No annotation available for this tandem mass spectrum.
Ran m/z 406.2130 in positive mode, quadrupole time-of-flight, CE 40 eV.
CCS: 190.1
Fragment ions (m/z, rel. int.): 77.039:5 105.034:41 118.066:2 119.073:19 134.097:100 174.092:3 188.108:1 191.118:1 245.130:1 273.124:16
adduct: [M+H]+
neutral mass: 405.2052
formula: C24H27N3O3
rdbe: 13
groups: amide; lactam; benzene ring; piperazine
smiles: CCc1ccccc1N1CC(C(=O)N2CCN(C(=O)c3ccccc3)CC2)CC1=O
